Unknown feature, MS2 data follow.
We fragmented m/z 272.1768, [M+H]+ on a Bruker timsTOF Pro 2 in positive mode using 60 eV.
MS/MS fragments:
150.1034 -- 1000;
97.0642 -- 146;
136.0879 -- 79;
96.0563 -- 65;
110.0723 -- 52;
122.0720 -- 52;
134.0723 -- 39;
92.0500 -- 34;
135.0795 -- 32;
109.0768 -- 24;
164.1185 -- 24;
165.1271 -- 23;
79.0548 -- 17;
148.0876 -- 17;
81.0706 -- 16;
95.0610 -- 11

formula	C16H21N3O
smiles	c1(COc2cccc(C)c2)nnc2n1CC(C)(C)CC2
